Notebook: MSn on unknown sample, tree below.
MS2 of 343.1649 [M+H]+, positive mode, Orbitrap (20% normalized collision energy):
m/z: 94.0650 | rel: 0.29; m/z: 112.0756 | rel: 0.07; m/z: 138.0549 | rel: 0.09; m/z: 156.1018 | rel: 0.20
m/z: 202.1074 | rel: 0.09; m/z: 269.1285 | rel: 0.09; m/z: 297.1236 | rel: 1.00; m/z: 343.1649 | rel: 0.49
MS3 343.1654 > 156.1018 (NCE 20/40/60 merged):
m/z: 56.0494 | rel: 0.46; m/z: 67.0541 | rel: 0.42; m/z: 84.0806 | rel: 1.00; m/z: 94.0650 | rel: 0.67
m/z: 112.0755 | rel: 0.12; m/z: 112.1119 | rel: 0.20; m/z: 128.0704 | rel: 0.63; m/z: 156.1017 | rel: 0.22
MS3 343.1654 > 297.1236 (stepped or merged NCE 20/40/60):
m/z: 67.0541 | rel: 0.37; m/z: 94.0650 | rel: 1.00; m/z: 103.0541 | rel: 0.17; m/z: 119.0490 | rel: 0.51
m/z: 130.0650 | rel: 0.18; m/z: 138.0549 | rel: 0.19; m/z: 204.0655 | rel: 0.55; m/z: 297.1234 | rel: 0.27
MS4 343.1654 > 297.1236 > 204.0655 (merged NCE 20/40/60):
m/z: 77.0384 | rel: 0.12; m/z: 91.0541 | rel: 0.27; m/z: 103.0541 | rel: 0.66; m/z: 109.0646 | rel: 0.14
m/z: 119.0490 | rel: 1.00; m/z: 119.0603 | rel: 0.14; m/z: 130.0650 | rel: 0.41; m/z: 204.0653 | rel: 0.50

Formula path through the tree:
C19H23N2O4+ -(C11H9NO2)-> C8H14NO2+
C19H23N2O4+ -(C2H6O)-> C17H17N2O3+
formula: C19H22N2O4
smiles: CCOC(=O)C1CCCN(C(=O)c2cc(-c3ccc(C)cc3)on2)C1
